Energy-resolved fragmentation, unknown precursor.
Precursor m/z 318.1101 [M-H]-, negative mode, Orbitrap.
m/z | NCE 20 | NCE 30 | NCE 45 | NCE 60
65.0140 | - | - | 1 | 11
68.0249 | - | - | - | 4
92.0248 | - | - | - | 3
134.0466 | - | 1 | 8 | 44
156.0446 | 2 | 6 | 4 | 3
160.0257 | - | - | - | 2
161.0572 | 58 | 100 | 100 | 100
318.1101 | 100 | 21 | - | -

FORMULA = C16H13N7O
SMILES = O=C(Cn1ccc2ccccc21)Nc1cc(-n2cncn2)ncn1
